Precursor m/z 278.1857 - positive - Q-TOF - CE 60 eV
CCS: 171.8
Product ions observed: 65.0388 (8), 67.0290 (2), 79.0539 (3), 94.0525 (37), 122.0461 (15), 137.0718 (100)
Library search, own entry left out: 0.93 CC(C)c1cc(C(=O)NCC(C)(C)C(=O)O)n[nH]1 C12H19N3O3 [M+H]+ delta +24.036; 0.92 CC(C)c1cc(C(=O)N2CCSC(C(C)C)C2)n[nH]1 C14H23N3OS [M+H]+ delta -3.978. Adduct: [M+H-CH3OH]+. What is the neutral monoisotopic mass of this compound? 309.2052. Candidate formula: C16H27N3O3. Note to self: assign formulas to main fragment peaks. 137.0718 C7H9N2O+. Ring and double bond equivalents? 5. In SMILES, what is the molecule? COC(=O)C(C)(C)NC(=O)c1cc(C(C)C)n(C(C)(C)C)n1. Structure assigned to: methyl 2-{[1-tert-butyl-5-(propan-2-yl)-1H-pyrazol-3-yl]formamido}-2-methylpropanoate.
